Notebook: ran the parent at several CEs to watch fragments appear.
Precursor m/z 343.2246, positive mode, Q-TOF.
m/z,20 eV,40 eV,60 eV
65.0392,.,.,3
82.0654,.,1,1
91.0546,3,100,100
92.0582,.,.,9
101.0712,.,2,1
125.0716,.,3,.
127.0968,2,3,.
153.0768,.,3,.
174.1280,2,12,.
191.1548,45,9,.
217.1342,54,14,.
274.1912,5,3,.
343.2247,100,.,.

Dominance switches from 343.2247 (C18H27N6O+) to 91.0546 (C7H7+) across the collision energy range.
Ion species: [M+H]+. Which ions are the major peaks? 217.1342 C13H17N2O+; 191.1548 C12H19N2+; 174.1280 C12H16N+; 91.0546 C7H7+. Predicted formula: C18H26N6O. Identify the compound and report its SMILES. CC(Cn1cncn1)NC(=O)NC1CN(Cc2ccccc2)CC1C.
